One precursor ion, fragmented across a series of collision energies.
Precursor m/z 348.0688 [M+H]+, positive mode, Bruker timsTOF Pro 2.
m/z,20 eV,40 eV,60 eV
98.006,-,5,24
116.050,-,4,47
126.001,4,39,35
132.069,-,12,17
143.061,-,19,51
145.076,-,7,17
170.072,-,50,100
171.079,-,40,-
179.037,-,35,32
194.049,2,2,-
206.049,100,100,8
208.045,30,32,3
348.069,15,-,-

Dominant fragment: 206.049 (C10H9ClN3+) at low energy, 170.072 (C10H8N3+) at high energy.
{"fragments": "206.049 C10H9ClN3+; 170.072 C10H8N3+; 143.061 C9H7N2+; 132.069 C8H8N2+; 126.001 C5H4NOS+; 98.006 C4H4NS+", "formula": "C15H14ClN5OS", "smiles": "Cc1ccc(CNC(=O)c2scnc2C)c(-n2cc(Cl)cn2)n1"}
